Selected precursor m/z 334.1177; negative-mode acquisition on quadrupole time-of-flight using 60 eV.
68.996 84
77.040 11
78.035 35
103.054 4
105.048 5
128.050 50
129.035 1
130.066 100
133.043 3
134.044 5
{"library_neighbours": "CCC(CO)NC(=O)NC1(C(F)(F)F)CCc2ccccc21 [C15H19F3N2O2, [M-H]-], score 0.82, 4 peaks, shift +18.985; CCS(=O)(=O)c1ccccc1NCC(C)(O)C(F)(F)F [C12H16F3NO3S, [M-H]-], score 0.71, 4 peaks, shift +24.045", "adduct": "[M-H]-", "formula": "C17H16F3N3O", "fragments": "130.066 C9H8N-, 128.050 C9H6N-, 78.035 C5H4N-, 77.040 C6H5-, 68.996 CF3-", "groups": "urea; benzene ring; pyridine; trifluoromethyl", "smiles": "O=C(NCc1cccnc1)NC1(C(F)(F)F)CCc2ccccc21"}
